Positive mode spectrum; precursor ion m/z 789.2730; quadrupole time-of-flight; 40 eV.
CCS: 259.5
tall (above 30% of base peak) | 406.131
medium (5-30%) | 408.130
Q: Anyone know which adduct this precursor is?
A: [2M+Na]+
Q: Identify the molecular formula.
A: C19H21N5O2S
